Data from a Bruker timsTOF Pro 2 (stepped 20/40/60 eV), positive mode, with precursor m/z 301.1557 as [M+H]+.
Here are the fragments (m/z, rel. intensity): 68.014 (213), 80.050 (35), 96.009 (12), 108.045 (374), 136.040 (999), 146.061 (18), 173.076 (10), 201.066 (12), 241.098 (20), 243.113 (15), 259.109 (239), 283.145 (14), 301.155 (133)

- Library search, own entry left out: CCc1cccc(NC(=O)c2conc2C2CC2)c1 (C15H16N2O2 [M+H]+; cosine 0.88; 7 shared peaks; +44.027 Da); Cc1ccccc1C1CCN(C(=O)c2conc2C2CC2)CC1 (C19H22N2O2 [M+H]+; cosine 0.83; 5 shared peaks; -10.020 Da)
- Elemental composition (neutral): C17H20N2O3
- Determine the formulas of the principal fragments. 259.109 C14H15N2O3+; 136.040 C7H6NO2+; 108.045 C6H6NO+; 80.050 C5H6N+; 68.014 C3H2NO+
- Which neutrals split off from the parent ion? C3H6 (propene) to 259.109
- Calculate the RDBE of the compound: 9
- What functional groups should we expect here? amide, phenol, benzene ring
- Report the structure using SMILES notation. Cc1cc(O)c(C(C)C)cc1NC(=O)c1conc1C1CC1
